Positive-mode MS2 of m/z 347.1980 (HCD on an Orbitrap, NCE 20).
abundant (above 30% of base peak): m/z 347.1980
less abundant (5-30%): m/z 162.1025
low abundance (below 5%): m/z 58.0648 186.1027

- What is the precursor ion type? [M+H]+
- Possible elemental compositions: C22H25F3 (-0.3 ppm), C20H22N6 (+0.4 ppm), C18H31ClO4 (-1.1 ppm), C19H32ClFS (+2.9 ppm), C17H23FN6O (-2.9 ppm); 20 CHNOPSFCl formulas within 5 ppm
- Give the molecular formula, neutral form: C20H22N6
- Identify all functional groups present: benzene ring, piperazine
- Which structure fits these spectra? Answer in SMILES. Cc1nc2ccccc2nc1N1CCN(c2ccc(C3CC3)nn2)CC1
